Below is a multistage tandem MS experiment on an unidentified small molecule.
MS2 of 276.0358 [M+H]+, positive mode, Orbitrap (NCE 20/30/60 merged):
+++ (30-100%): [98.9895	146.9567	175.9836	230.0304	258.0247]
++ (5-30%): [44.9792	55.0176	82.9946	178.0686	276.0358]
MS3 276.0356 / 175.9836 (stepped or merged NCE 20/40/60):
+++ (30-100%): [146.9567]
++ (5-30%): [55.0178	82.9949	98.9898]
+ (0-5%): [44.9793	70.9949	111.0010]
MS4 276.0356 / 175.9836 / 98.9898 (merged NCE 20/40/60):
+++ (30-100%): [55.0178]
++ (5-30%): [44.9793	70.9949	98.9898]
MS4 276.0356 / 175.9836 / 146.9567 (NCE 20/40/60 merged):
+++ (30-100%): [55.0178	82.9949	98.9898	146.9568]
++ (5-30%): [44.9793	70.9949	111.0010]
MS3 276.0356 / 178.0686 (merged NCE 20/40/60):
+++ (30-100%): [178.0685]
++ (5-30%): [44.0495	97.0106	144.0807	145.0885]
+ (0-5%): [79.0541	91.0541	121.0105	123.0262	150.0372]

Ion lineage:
C10H14NO4S2+, minus C5H8O2 gives C5H6NO2S2+, minus CH3N gives C4H3O2S2+
{"formula": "C10H13NO4S2", "smiles": "O=C(O)C1CCCN(S(=O)(=O)c2cccs2)C1"}
